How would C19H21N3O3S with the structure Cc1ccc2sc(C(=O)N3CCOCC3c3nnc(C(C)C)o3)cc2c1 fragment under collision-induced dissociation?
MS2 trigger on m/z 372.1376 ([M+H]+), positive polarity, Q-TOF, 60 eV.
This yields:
strong (>30%): 103.055 147.027 [C9H7S+] 175.022 [C10H7OS+]
weak (<5%): 77.039 [C6H5+] 121.011
